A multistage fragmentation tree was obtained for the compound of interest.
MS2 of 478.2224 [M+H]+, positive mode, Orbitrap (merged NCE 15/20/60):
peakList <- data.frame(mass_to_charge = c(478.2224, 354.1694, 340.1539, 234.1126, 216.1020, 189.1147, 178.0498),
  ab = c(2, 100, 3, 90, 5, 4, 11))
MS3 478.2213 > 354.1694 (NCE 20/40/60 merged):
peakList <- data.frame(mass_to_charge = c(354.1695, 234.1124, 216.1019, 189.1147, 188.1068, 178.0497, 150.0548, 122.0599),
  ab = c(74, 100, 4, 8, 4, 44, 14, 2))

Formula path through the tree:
C28H32NO6+ -(C7H8O2)-> C21H24NO4+
Molecular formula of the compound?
C28H31NO6
Propose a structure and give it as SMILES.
COc1ccc(C2C(C(=O)OCCOc3ccccc3)=C(C)NC3=C2C(=O)CC(C)(C)C3)cc1O
